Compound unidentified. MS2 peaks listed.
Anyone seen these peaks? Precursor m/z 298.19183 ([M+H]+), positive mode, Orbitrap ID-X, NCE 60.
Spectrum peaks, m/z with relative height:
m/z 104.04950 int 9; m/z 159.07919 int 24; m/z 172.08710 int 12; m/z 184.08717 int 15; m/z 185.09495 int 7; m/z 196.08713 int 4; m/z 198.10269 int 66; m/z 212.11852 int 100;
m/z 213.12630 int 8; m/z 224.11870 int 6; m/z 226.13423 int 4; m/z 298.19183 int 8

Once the [M+H]+ adduct is accounted for, M = 298.19183 - 1.0073 = 297.1846 Da.
5 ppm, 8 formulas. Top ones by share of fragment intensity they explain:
C18H23N3O +1.5 ppm, 100%
C15H24FN3O2 -2.4 ppm, 4%
C8H21F2N9O +2.8 ppm, 81%
C10H27N5O3S +3.7 ppm, 82%
Top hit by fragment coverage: C18H23N3O [+1.5 ppm, RDBE 9]
So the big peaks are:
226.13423 C14H16N3+, loss of C4H8O
224.11870 C14H14N3+, loss of C4H10O
212.11852 C13H14N3+, loss of C5H10O
198.10269 C12H12N3+, loss of C6H12O
196.08713 C12H10N3+, loss of C6H14O
184.08717 C11H10N3+, loss of C7H14O
172.08710 C10H10N3+, loss of C8H14O
159.07919 C9H9N3+, loss of C9H15O
Portions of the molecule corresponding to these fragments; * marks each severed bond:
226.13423 *C(*)C1CCCCn2c(-c3ccccc3)nnc21
224.11870 *C(*)C1CCCCn2c(-c3ccccc3)nnc21
212.11852 *C1CCCCn2c(-c3ccccc3)nnc21
198.10269 *CCCCn1c(*)nnc1-c1ccccc1
Spectrum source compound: c1ccc(-c2nnc3n2CCCCC3C2CCOCC2)cc1, C18H23N3O.
